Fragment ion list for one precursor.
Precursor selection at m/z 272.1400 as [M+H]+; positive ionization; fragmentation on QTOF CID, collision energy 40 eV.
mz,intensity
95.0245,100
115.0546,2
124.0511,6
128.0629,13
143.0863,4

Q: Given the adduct [M+H]+, what is the neutral mass? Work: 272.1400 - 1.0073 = 271.1327 Da.
Searched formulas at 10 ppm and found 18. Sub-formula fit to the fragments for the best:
C12H18FN3O3 -1.8 ppm, 95%
C15H17N3O2 +2.4 ppm, 100%
C13H22NO3P -3.7 ppm, 95%
C8H14FN9O +8.1 ppm, 100%
Result: C15H17N3O2 (+2.4 ppm, RDBE 9). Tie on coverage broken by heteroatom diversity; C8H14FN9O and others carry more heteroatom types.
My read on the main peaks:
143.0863 C11H11+, loss of C4H7N3O2
128.0629 C10H8+, loss of C5H10N3O2
124.0511 C5H6N3O+, loss of C10H12O
95.0245 C4H3N2O+, loss of C11H15NO
Fragmentation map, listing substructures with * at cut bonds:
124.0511 *CNC(=O)c1cc[nH]n1
95.0245 *C(=O)c1cc[nH]n1
Output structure O1CCC(CNC(=O)c2cc[nH]n2)C1c1ccccc1, formula C15H17N3O2.
